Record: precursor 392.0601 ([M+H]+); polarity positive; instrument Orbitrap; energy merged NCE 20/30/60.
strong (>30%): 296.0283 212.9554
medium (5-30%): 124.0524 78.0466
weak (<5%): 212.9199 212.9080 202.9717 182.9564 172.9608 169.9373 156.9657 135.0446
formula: C17H18BrN3O3
smiles: COc1ccc(Br)c(C(=O)N2CCCC(Oc3ccncn3)C2)c1
